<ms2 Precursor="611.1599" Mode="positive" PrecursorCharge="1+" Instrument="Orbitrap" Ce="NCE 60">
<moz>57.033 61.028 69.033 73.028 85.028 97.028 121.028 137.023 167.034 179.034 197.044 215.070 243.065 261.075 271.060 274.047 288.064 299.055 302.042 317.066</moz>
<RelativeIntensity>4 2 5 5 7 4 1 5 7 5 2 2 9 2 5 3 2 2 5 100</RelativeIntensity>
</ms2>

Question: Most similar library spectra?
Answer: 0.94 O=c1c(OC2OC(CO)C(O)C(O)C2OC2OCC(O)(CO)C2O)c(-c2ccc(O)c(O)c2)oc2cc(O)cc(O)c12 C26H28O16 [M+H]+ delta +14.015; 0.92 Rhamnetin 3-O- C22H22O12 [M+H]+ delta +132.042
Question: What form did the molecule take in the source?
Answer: [M+H]+
Question: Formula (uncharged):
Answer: C27H30O16
Question: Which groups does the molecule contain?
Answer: phenol; alcohol; methoxy; glycoside; benzene ring
Question: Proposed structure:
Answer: C1OC(OC2C(Oc3c(-c4ccc(O)c(O)c4)oc4cc(OC)cc(O)c4c3=O)OC(CO)C(O)C2O)C(O)C(O)C1O
